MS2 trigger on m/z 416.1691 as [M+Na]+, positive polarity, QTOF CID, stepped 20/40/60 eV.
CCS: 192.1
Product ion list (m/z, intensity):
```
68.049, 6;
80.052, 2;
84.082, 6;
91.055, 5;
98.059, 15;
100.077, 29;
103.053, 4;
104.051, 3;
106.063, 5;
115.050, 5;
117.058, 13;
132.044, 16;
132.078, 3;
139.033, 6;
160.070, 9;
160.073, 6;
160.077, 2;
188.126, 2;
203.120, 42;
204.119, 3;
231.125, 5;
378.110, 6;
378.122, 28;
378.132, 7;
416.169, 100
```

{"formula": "C21H23N5O3", "smiles": "CCN(C(=O)c1cc(Cn2cc(C)cn2)on1)C1CCN(c2ccccc2)C1=O"}
